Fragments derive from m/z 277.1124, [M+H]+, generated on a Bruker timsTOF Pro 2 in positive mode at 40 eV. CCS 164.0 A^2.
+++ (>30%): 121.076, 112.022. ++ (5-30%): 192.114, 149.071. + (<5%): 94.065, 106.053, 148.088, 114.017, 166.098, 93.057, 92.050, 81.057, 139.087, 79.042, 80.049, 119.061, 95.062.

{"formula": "C13H16N4OS", "smiles": "CC(NC(=O)c1cc(N(C)C)ccn1)c1nccs1", "name": "4-(dimethylamino)-N-[(1S)-1-(1,3-thiazol-2-yl)ethyl]pyridine-2-carboxamide"}
